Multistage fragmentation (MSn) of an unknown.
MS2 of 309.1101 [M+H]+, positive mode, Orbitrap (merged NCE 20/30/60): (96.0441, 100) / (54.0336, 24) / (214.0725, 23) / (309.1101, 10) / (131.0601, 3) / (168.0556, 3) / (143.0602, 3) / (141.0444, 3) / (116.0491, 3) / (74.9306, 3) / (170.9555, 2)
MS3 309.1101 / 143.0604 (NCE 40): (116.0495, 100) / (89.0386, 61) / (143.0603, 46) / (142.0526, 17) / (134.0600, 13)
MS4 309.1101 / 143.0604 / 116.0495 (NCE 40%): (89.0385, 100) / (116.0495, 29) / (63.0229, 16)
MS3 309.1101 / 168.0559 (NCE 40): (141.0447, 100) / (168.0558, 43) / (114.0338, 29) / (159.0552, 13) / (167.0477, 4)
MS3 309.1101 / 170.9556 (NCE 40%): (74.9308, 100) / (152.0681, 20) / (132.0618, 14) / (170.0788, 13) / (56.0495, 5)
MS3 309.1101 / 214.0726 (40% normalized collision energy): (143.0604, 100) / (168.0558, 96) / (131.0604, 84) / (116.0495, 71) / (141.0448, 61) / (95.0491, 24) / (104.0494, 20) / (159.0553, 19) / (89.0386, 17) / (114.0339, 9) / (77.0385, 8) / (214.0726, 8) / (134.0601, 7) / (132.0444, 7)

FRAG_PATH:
C15H13N6O2+, minus C5H5NO gives C10H8N5O+
{"formula": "C15H12N6O2", "smiles": "Cc1cnc(Cn2cnc3c(nnn3-c3ccccc3)c2=O)o1"}
